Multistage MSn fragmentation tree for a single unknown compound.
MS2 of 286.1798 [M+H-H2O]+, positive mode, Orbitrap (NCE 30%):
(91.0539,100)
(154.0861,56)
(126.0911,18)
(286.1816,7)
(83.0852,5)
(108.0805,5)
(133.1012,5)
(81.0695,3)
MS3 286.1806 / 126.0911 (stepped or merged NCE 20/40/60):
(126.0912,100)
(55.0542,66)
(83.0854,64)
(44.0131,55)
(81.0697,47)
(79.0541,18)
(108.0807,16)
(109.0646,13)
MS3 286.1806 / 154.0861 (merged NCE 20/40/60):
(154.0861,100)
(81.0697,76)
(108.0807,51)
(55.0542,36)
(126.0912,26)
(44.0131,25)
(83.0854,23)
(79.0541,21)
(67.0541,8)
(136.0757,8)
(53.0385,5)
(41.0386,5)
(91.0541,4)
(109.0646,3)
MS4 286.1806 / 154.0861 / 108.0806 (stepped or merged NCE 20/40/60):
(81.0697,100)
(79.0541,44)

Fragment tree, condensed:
C18H24NO2+, minus C11H12O gives C7H12NO+
C18H24NO2+, minus C10H12 gives C8H12NO2+, minus CH2O2 gives C7H10N+
FORMULA	C18H25NO3
SMILES	C(C)(CCc1ccccc1)NC(=O)C1CCCCC1C(=O)O
